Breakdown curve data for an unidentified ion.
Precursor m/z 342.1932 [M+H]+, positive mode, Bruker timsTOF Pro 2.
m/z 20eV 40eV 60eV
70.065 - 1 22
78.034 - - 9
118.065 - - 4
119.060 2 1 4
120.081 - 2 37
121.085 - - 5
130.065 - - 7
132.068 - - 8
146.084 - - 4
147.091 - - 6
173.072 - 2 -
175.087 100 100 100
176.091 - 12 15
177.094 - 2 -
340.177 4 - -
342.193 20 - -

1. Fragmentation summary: 175.087 C10H11N2O+, 70.065 C4H8N+
2. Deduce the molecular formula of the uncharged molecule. C18H23N5O2
3. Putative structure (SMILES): COC1CC(c2ncc[nH]2)N(C(=O)c2ccc(N3CCCC3)nc2)C1
